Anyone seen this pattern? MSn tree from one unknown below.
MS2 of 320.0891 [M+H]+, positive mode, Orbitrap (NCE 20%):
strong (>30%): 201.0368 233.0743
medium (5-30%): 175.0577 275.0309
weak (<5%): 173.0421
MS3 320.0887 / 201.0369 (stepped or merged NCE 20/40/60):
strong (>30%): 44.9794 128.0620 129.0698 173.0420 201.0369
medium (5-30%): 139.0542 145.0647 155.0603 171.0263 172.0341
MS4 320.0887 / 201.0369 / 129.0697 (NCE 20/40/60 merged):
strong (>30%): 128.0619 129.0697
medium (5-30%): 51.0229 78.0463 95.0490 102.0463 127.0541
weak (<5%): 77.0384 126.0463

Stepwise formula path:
C15H18N3OS2+, minus C3H9N3S gives C12H9OS+
Q: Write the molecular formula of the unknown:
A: C15H17N3OS2
Q: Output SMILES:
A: CCNC(=S)NNC(=O)c1csc(C)c1-c1ccccc1
